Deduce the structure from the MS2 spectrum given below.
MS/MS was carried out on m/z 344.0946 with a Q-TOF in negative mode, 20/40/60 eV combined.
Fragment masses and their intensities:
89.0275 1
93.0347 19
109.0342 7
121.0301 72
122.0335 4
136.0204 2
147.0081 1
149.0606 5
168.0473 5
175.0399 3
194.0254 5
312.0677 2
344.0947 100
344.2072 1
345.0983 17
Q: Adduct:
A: [M-H]-
Q: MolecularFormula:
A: C18H16FNO5
Q: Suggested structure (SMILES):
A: c12ccc(CC(=O)Nc3ccc(F)c(C(=O)OC)c3)cc1OCCO2
